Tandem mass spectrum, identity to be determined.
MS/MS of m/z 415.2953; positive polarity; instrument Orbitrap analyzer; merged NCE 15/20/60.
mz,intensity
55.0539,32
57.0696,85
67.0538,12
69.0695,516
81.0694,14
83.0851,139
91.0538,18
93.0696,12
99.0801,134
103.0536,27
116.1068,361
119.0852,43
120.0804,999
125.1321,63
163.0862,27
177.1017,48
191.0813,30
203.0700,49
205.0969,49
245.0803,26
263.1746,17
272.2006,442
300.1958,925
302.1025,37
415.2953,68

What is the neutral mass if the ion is [M+H]+? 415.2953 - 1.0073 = 414.2880 Da.
At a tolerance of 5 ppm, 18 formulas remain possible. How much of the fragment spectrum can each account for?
C25H38N2O3 -0.5 ppm, 98%
C20H39ClN6O +1.5 ppm, 84%
C18H38N8OS -2.2 ppm, 88%
C18H35FN8O2 +3.2 ppm, 85%
C22H39FN2O4 -3.3 ppm, 82%
Scoring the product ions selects C25H38N2O3 (mass error -0.5 ppm, RDBE 8).
Top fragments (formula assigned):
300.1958 C19H26NO2+, loss of C6H13NO
272.2006 C18H26NO+, loss of C7H13NO2
120.0804 C8H10N+, loss of C17H29NO3; phenylalanine immonium
116.1068 C6H14NO+, loss of C19H25NO2
99.0801 C6H11O+, loss of C19H28N2O2
83.0851 C6H11+, loss of C19H28N2O3
69.0695 C5H9+, loss of C20H30N2O3
Observed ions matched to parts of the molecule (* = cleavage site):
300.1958 *C(=O)C(Cc1ccccc1)NC(=O)C1CCC(C(C)C)CC1
272.2006 *C(Cc1ccccc1)NC(=O)C1CCC(C(C)C)CC1
120.0804 *NC(*)Cc1ccccc1
116.1068 *NCC1CCOCC1
Confirmed: CC(C)C1CCC(C(=O)NC(Cc2ccccc2)C(=O)NCC2CCOCC2)CC1 (C25H38N2O3).
Can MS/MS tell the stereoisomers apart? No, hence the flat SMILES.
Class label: Carboxylic acids and derivatives
